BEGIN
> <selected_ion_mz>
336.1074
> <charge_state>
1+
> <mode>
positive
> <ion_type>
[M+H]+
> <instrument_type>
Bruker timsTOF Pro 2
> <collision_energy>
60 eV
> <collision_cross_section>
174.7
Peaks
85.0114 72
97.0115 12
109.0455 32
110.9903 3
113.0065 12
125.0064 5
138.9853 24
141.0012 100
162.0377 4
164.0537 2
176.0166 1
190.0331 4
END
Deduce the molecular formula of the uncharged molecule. C17H18FNO3S. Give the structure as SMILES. O=C(O)c1sccc1CN1CCC(O)(Cc2ccc(F)cc2)C1.
